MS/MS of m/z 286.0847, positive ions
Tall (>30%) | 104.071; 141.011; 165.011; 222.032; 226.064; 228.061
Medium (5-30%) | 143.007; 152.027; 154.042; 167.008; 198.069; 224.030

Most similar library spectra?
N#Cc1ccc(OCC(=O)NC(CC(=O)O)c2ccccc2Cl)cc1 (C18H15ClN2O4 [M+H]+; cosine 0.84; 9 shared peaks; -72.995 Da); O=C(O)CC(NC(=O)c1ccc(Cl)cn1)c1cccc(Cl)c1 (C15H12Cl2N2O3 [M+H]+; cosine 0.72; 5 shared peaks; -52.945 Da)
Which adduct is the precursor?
[M+H]+
Formulas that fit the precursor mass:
C13H16ClNO4 (+2.2 ppm), C11H18ClF2NOS (+3.0 ppm), C11H12FN3O5 (+4.6 ppm), C10H13FN5O2P (-5.8 ppm), C10H20ClNO4S (-9.6 ppm); 37 CHNOPSFCl formulas within 10 ppm
Formula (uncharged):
C13H16ClNO4
Any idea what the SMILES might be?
CCOCC(=O)NC(CC(=O)O)c1ccccc1Cl
MS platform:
Bruker timsTOF Pro 2
Collision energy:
20 eV
Collision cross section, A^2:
159.8
